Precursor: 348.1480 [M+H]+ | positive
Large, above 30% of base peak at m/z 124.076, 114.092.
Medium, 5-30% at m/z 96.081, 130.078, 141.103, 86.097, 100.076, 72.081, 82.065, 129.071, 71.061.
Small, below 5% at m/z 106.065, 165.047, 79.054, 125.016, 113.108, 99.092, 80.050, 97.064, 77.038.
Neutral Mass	347.1401
Candidate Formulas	C9H24ClFN7O2P (+1.6 ppm), C18H22ClN3O2 (+1.9 ppm), C10H20F3N5O5 (-2.7 ppm), C8H20ClF2N9O2 (+3.1 ppm); 66 CHNOPSFCl formulas within 10 ppm
Formula	C18H22ClN3O2
Fragments	130.078 C10H10+; 124.076 C7H10NO+; 96.081 C6H10N+
Smiles	Cc1noc(C(C)C)c1NC(=O)NC1CC(c2ccc(Cl)cc2)C1
Instrument	Bruker timsTOF Pro 2
Collision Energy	40 eV
Ccs	196.3
